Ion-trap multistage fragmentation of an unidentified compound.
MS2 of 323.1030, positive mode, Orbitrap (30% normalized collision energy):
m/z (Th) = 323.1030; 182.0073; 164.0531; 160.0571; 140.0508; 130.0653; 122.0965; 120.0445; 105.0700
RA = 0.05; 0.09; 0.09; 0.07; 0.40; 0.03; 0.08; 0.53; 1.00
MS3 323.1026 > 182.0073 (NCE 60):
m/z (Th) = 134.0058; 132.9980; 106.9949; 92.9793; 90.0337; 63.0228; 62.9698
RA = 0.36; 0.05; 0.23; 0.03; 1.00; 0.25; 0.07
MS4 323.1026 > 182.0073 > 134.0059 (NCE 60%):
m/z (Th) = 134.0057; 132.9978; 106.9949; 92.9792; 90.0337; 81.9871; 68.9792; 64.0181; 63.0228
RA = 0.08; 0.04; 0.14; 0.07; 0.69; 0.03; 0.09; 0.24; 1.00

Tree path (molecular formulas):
C16H17F2N2OS+ -(C8H12FN)-> C8H5FNOS+ -(CHFO)-> C7H4NS+
Adduct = [M+H]+
Formula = C16H16F2N2OS
Class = Benzenoids > Benzene and substituted derivatives > N-phenylthioureas
Smiles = FC(F)Oc1ccccc1NC(=S)NCCc1ccccc1
